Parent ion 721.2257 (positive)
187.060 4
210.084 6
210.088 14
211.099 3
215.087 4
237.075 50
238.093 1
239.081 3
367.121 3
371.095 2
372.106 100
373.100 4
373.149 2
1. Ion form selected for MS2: [2M+Na]+
2. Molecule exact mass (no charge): 349.1175
3. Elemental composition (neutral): C18H15N5O3
4. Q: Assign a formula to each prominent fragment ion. 372.106 C18H15N5NaO3+; 237.075 C11H10N4NaO+
5. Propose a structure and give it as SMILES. CCn1cnnc1-c1cccc(NC(=O)c2cc(-c3ccco3)on2)c1
6. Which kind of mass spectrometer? Bruker timsTOF Pro 2
7. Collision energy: 60 eV
8. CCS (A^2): 271.1
